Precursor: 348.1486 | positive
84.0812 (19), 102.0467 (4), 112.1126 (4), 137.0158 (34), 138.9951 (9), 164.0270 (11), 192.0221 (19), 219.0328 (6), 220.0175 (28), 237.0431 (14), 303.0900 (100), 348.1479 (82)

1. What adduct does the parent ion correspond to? [M+H]+
2. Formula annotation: C18H22ClN3O2
3. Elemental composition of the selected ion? C18H23ClN3O2+
4. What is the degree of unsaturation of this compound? 9
5. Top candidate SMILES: CN(C)C1CCCC1NC(=O)Cc1coc(-c2ccc(Cl)cc2)n1
6. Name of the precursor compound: 2-[2-(4-chlorophenyl)-1,3-oxazol-4-yl]-N-[(1R,2R)-2-(dimethylamino)cyclopentyl]acetamide
7. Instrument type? Bruker timsTOF Pro 2
8. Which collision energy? 20/40/60 eV combined
